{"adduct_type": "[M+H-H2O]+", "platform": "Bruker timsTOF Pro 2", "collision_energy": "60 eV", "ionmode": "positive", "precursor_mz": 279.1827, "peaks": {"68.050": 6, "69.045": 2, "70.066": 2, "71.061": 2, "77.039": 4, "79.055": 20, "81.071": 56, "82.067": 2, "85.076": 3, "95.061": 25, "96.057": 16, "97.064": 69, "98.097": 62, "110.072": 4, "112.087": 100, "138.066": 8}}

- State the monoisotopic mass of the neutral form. 296.1848
- Precursor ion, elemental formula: C14H23N4O2+
- Label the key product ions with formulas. 112.087 C5H10N3+; 98.097 C6H12N+; 97.064 C6H9O+
- Formula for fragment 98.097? C6H12N+
- To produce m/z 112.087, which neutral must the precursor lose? C9H13NO2
- Top-ranked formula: C14H24N4O3
- What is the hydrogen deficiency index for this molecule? 5
- Groups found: amide; tertiary amine; urea; piperidine; morpholine
- 2D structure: O=C(CN1CCCC(N2CCNC2=O)C1)N1CCOCC1
